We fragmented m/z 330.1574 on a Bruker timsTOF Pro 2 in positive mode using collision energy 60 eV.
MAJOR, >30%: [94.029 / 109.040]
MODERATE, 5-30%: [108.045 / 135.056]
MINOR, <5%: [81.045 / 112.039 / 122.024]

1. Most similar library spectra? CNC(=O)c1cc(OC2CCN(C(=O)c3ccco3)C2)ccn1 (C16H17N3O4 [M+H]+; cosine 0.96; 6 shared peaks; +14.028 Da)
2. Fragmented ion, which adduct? [M+H]+
3. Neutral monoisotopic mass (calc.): 329.1488
4. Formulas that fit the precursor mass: C16H19N5O3 (+4.1 ppm), C11H19F4N5O2 (+8.0 ppm), C16H22ClF2N3 (+9.4 ppm); 40 CHNOPSFCl formulas within 10 ppm
5. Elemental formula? C16H19N5O3
6. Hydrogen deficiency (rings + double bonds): 10
7. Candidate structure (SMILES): CNC(=O)c1cc(OC2CCN(C(=O)c3ccnn3C)C2)ccn1
8. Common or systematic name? N-methyl-4-{[1-(1-methyl-1H-pyrazole-5-carbonyl)pyrrolidin-3-yl]oxy}pyridine-2-carboxamide
